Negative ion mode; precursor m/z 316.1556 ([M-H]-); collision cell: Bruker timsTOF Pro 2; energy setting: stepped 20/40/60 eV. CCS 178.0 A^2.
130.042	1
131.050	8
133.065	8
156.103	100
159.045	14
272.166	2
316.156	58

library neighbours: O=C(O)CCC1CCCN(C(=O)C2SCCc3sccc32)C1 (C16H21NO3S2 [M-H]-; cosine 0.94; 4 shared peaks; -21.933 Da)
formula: C18H23NO4
precursor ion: C18H22NO4-
name: 3-[1-(3,4-dihydro-2H-1-benzopyran-4-carbonyl)piperidin-3-yl]propanoic acid
smiles: O=C(O)CCC1CCCN(C(=O)C2CCOc3ccccc32)C1
